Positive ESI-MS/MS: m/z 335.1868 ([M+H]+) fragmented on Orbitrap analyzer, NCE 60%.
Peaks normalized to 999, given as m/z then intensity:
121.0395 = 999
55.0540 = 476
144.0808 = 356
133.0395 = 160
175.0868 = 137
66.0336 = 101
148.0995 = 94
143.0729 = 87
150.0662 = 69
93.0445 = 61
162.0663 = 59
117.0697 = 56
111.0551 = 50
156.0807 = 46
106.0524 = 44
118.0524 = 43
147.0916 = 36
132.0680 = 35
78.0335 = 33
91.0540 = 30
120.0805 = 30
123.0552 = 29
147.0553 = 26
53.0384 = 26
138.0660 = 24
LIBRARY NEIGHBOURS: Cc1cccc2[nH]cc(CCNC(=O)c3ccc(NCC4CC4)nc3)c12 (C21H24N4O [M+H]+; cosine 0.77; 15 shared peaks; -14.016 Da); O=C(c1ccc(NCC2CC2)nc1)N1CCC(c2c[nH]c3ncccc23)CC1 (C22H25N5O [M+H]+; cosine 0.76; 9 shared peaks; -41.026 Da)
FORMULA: C20H22N4O
SMILES: O=C(NCCc1c[nH]c2ccccc12)c1ccc(NCC2CC2)nc1
